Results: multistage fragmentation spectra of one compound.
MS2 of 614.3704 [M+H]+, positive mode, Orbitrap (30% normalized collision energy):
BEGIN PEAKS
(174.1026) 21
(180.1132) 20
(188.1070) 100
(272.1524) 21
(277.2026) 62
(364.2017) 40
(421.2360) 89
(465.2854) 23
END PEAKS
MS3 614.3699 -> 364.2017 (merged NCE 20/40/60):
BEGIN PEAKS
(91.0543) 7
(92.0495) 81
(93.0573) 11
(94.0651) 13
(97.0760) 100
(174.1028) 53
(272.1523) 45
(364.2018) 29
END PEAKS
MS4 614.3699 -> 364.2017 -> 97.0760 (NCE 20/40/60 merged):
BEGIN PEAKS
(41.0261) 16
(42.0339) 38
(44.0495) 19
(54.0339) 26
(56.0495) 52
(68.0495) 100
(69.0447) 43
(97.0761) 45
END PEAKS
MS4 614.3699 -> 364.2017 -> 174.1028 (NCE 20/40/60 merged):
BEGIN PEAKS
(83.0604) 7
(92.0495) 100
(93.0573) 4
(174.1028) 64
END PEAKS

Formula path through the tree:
C36H48N5O4+ -(C14H22N2O2)-> C22H26N3O2+ -(C17H17NO2)-> C5H9N2+
C36H48N5O4+ -(C14H22N2O2)-> C22H26N3O2+ -(C12H14O2)-> C10H12N3+
Question: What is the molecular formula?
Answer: C36H47N5O4
Question: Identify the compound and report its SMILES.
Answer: CC(C)(C)NC(=O)C1CN(Cc2cccnc2)CCN1CC(O)CC(Cc1ccccc1)C(=O)NC1c2ccccc2CC1O
Question: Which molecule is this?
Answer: indinavir
